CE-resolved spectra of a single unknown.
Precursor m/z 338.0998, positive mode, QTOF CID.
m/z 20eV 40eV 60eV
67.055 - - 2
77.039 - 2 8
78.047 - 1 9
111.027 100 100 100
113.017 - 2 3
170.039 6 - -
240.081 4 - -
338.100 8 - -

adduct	[M+H]+
fragments	111.027 C6H7S+
formula	C15H19N3O2S2
smiles	Cc1csc(CNC(=O)Cc2csc(NC(=O)C(C)C)n2)c1
